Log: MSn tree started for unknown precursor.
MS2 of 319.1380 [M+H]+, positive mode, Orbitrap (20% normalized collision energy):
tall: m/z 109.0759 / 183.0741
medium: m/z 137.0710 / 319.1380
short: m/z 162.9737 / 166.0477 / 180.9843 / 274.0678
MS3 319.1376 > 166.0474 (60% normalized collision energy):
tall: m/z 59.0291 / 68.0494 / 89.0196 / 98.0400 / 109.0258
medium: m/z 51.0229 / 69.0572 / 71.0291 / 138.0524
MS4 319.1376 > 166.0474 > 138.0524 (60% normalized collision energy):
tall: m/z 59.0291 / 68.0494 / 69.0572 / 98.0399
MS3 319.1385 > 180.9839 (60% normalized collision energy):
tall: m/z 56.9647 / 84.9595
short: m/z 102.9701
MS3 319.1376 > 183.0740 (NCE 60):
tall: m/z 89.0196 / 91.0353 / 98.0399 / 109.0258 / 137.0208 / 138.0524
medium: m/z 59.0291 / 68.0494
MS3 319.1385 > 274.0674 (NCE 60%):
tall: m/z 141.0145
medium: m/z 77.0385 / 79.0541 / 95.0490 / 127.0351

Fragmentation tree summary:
C13H18F3N4O2+ -(C7H11N3O)-> C6H7F3NO+ -(CO)-> C5H7F3N+
C13H18F3N4O2+ -(C7H8N2O)-> C6H10F3N2O+
Formula	C13H17F3N4O2
Smiles	CC(C(=O)N1CC(C(N)=O)C(C(F)(F)F)C1)c1cnn(C)c1
